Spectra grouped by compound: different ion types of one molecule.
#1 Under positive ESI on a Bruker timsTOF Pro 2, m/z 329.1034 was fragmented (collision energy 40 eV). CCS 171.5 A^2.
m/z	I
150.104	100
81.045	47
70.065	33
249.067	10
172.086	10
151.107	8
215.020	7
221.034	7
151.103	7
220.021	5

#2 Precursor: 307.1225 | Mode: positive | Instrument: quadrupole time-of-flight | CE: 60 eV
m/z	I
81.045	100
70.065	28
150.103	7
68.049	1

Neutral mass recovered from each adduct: 306.1142 from 329.1034 as [M+Na]+, 306.1152 from 307.1225 as [M+H]+.
MolecularFormula: C14H18N4O2S. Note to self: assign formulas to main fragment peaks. from the [M+Na]+ precursor, 249.067 C10H14N2NaO2S+; 150.104 C8H12N3+; 81.045 C4H5N2+; 70.065 C4H8N+. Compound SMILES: CCOC(=O)c1csc(C2CCCN2Cc2cc[nH]n2)n1.
